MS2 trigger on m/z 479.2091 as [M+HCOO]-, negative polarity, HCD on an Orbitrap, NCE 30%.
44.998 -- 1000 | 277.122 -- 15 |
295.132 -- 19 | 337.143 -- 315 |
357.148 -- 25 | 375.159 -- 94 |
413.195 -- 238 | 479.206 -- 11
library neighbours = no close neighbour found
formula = C24H31FO6
smiles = CC1(C)OC2CC3C4CCC5=CC(=O)C=CC5(C)C4(F)C(O)CC3(C)C2(C(=O)CO)O1
name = Triamcinolone acetonide
